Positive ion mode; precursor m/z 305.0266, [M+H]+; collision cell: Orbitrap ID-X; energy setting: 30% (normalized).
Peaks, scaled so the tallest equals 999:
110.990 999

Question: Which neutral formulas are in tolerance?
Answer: C10H16Cl2FO3P (-1.6 ppm), C13H9ClN4OS (+2.5 ppm), C11H14ClN2O2PS (-2.9 ppm), C12H14Cl2N2OS (-3.5 ppm); 40 CHNOPSFCl formulas within 5 ppm
Question: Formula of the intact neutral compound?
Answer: C13H9ClN4OS
Question: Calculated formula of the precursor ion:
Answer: C13H10ClN4OS+
Question: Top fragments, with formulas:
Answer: 110.990 C5H3OS+
Question: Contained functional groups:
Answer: benzene ring; thiophene; aryl chloride
Question: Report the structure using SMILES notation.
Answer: Nc1nc(-c2ccc(Cl)cc2)nn1C(=O)c1cccs1
